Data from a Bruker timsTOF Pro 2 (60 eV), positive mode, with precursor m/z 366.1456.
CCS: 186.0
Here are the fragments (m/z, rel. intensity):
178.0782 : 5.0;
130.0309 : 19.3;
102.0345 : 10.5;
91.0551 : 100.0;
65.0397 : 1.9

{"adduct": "[M+H]+", "formula": "C20H19N3O4", "smiles": "CC(CNC(=O)c1nn(Cc2ccccc2)c(=O)c2ccccc12)C(=O)O", "name": "(2S)-3-[(3-benzyl-4-oxo-3,4-dihydrophthalazin-1-yl)formamido]-2-methylpropanoic acid"}
